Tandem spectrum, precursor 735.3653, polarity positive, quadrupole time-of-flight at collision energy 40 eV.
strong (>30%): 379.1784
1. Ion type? [2M+Na]+
2. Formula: C16H28N4O3S
3. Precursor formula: C32H56N8NaO6S2+
4. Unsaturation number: 5
